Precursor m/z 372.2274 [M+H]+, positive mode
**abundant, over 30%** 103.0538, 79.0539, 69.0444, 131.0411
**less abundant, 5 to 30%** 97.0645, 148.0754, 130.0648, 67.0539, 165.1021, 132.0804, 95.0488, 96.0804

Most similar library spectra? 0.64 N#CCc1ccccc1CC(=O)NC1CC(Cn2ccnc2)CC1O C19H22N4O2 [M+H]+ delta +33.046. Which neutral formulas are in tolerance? C18H33ClF3NO (-0.4 ppm), C16H29F4N3O2 (+1.4 ppm), C21H29N3O3 (-2.1 ppm), C14H34N3O6P (+4.3 ppm), C19H28F3N3O (+4.5 ppm); 21 CHNOPSFCl formulas within 5 ppm. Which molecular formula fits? C21H29N3O3. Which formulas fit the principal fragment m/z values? 103.0538 C8H7+; 79.0539 C6H7+; 69.0444 C3H5N2+. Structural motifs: amide; alcohol; benzene ring; pyrazole. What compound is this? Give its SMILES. CC(C)OCc1ccccc1CC(=O)NC1CC(Cn2cccn2)CC1O. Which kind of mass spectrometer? Orbitrap ID-X. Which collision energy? NCE 60%.
